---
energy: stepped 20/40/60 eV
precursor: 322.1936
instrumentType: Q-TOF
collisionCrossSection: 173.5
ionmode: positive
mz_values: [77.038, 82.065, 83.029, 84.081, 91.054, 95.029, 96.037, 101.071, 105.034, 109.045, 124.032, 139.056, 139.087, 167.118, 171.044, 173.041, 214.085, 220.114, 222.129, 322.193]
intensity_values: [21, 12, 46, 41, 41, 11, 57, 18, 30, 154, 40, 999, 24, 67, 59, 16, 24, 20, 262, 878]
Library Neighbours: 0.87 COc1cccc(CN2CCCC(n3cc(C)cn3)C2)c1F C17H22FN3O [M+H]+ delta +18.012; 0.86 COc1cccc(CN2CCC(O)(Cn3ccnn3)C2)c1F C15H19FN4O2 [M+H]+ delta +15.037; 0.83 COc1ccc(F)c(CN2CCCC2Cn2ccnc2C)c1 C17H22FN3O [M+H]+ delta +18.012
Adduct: [M+H]+
Candidate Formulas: C17H24FN3O2 (+3.3 ppm), C12H24F5N3O (+7.4 ppm), C14H25F6N (-8.7 ppm); 19 CHNOPSFCl formulas within 10 ppm
Formula: C17H24FN3O2
Fragments: 222.129 C13H17FNO+, 167.118 C9H15N2O+, 139.056 C8H8FO+, 109.045 C7H6F+, 96.037 C6H5F+
Diagnostic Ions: 109.045 = fluorobenzyl, 91.054 = benzyl/tropylium, 84.081 = tetrahydropyridinium (piperidine type), 77.038 = phenyl
Rdbe: 7
Groups: methoxy; tertiary amine; urea; benzene ring; piperidine; aryl fluoride
Smiles: COc1cccc(CN2CCC(N3CCCNC3=O)CC2)c1F
